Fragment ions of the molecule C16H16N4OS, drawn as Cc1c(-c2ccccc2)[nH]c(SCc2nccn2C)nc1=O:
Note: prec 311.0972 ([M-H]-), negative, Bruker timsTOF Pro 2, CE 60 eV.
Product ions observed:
[118.0351,13]
[118.0423,100]
[157.0799,12]
[185.0664,20]
[185.0718,57]
[188.0390,11]
[215.0287,96]
